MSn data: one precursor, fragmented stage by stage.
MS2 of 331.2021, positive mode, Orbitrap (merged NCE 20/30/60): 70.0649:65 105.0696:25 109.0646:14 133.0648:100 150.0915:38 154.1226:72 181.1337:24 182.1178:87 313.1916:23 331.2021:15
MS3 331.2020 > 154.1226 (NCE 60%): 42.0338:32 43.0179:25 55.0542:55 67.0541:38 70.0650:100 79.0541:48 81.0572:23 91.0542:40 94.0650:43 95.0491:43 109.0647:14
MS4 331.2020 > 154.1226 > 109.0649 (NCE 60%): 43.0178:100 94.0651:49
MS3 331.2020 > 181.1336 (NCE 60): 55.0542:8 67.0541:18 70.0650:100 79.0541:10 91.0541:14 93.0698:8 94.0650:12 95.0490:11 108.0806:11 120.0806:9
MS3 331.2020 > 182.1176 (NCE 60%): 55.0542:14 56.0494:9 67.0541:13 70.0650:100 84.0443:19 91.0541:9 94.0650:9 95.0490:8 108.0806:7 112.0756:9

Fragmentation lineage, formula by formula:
C19H27N2O3+ -(C10H11NO2)-> C9H16NO+ -(C2H7N)-> C7H9O+
C19H27N2O3+ -(C9H10O2)-> C10H17N2O+
C19H27N2O3+ -(C9H11NO)-> C10H16NO2+
{"adduct": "[M+H]+", "formula": "C19H26N2O3", "smiles": "CC1(C)C2OCCCC2C1(N)C(=O)NC1c2ccccc2CC1O"}
